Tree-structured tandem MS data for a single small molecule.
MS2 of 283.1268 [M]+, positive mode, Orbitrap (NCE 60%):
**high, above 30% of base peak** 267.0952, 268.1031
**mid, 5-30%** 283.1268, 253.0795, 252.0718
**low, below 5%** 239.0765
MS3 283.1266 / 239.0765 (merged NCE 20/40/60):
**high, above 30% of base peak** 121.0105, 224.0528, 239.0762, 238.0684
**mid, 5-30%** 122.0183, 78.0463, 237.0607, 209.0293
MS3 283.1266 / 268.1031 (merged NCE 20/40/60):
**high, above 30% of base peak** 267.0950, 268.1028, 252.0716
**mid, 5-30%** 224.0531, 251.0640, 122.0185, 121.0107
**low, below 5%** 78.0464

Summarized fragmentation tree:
C17H19N2S+, minus C2H6N gives C15H13NS+
C17H19N2S+, minus CH3 gives C16H16N2S+
What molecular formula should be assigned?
C17H19N2S+
Assign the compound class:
Organoheterocyclic compounds / Benzothiazoles
Best-matching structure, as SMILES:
Cc1ccc2c(c1)sc(-c1ccc(N(C)C)cc1)[n+]2C
